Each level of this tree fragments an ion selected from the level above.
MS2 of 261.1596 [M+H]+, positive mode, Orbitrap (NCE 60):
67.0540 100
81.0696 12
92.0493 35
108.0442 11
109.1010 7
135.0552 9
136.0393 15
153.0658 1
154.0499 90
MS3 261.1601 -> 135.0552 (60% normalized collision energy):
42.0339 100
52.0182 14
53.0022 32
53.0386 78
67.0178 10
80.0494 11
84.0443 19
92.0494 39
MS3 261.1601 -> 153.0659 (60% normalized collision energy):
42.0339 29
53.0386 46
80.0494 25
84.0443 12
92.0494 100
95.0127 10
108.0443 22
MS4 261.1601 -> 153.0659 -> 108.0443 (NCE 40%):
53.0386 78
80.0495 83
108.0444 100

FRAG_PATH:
C15H21N2O2+ -(C8H14O)-> C7H7N2O+
C15H21N2O2+ -(C8H12)-> C7H9N2O2+ -(CH3NO)-> C6H6NO+
Q: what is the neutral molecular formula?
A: C15H20N2O2
Q: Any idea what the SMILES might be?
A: Cn1ccc(=O)c(C(=O)NC2CCCC3(CC3)C2)c1
